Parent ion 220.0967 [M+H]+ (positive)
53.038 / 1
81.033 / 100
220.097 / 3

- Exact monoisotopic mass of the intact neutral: 219.0895
- Formulas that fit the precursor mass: C10H15F2NS (+0.4 ppm), C12H13NO3 (-0.5 ppm), C7H14ClN5O (+3.4 ppm); 4 CHNOPSFCl formulas within 5 ppm
- Provide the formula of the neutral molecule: C12H13NO3
- What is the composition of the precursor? C12H14NO3+
- Which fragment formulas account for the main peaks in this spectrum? 81.033 C5H5O+
- Fragment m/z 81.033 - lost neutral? C7H9NO2
- Ring/double-bond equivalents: 7
- Detected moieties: carboxylic acid, furan
- Molecular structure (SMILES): Cc1cc(C(=O)O)c(C)n1Cc1ccco1
- Instrument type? Orbitrap ID-X
- CE: NCE 20
